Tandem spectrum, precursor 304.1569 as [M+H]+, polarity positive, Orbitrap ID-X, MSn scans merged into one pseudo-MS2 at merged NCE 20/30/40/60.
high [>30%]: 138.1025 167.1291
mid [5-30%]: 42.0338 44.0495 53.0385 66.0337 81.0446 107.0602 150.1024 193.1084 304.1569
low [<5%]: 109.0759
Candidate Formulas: C15H18FN5O (+0.3 ppm), C7H20ClF2N9 (-0.7 ppm), C17H22ClN3 (-2.0 ppm), C18H17N5 (+4.1 ppm), C10H18F5N5 (+4.6 ppm); 10 CHNOPSFCl formulas within 5 ppm
Formula: C15H18FN5O
Fragments: 193.1084 C9H13N4O+; 167.1291 C8H15N4+; 150.1024 C8H12N3+; 138.1025 C7H12N3+; 109.0759 C6H9N2+; 107.0602 C6H7N2+; 44.0495 C2H6N+; 42.0338 C2H4N+
Smiles: Cc1cc(N(C)C)nc(CNC(=O)Nc2ccccc2F)n1
